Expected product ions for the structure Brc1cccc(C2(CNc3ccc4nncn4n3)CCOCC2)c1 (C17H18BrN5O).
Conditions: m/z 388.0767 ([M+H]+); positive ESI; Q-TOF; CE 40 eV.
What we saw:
mz,intensity
121.052,999
136.062,221
148.062,48
149.070,610
168.965,23
388.077,473
Collision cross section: 180.2
